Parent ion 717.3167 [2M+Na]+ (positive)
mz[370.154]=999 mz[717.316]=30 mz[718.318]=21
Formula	C21H21N3O2
Fragments	370.154 C21H21N3NaO2+
Instrument	Bruker timsTOF Pro 2
Collision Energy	20 eV
Ccs	266.4
